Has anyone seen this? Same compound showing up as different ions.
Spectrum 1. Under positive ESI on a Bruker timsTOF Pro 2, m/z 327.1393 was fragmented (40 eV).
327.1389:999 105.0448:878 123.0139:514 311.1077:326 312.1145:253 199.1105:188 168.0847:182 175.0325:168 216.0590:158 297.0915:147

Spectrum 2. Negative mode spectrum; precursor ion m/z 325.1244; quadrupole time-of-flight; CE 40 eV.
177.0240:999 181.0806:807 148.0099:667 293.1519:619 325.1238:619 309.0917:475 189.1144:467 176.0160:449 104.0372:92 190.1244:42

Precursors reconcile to 326.1320 from 327.1393 as [M+H]+, 326.1317 from 325.1244 as [M-H]-.
- Proposed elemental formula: C16H18N6S
- Note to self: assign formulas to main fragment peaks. from the [M+H]+ precursor, 312.1145 C15H16N6S+, 311.1077 C15H15N6S+, 297.0915 C14H13N6S+
- Molecular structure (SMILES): c1(-c2nnc(Sc3cc(C)nc(C(C)(C)C)n3)[nH]2)ccncc1
